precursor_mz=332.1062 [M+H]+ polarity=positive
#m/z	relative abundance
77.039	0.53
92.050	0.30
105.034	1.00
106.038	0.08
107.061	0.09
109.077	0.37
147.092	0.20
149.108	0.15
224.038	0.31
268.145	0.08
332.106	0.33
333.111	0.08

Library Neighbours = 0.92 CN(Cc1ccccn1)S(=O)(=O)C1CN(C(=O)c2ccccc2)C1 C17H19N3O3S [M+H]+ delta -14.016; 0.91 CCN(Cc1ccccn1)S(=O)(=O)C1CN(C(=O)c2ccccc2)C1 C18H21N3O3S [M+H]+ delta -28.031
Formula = C16H17N3O3S
Smiles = O=C(c1ccccc1)N1CC(S(=O)(=O)NCc2ccccn2)C1
Instrument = Bruker timsTOF Pro 2
Collision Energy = stepped 20/40/60 eV
Ccs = 170.3
